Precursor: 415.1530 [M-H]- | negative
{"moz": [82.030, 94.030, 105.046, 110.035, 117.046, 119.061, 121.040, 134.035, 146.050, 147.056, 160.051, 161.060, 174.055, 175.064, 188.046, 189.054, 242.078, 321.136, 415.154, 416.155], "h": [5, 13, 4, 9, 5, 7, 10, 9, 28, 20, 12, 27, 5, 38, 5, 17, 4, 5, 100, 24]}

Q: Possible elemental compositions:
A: C19H29O8P (+0.7 ppm), C22H25F5S (+1.4 ppm), C22H20N6O3 (+1.4 ppm), C13H27Cl2FN8O2 (-3.7 ppm); 164 CHNOPSFCl formulas within 10 ppm
Q: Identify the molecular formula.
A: C22H20N6O3
Q: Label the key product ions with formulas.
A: 175.064 C8H7N4O-, 147.056 C8H7N2O-, 94.030 C5H4NO-
Q: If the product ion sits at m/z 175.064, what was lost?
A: C14H12N2O2
Q: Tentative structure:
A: Cc1c(C(=O)NCc2cccnc2OCc2ccccc2)cnn1-c1ccc(=O)[nH]n1
Q: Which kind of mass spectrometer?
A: Bruker timsTOF Pro 2
Q: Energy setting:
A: 40 eV
Q: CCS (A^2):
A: 202.7
